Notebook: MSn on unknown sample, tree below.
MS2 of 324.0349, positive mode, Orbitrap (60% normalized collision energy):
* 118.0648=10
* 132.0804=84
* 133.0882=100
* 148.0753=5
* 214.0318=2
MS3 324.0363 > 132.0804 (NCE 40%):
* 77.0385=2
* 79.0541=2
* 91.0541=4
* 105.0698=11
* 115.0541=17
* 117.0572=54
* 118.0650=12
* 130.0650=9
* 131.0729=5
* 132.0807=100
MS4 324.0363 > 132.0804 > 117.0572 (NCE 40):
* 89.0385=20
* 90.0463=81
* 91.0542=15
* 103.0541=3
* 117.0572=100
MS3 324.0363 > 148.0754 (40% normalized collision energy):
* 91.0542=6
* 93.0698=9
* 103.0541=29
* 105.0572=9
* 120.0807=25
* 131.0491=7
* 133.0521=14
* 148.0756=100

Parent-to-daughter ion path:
C14H14NO4S2+ -(C5H4O4S2)-> C9H10N+ -(CH3)-> C8H7N+
Adduct	[M+H]+
Formula	C14H13NO4S2
Smiles	O=C(O)c1sccc1S(=O)(=O)N1CCCc2ccccc21
